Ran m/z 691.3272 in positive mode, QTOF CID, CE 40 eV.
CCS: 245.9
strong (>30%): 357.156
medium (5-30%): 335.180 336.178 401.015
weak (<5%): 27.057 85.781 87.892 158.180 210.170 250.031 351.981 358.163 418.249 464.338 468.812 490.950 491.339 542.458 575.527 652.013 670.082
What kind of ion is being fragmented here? [2M+Na]+. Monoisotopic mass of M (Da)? 334.1693. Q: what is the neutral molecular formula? C18H23FN2O3. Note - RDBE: 8. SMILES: C(=O)(NCC1(c2ccc3c(c2)OCCO3)CCCC1)N1CC(F)C1.
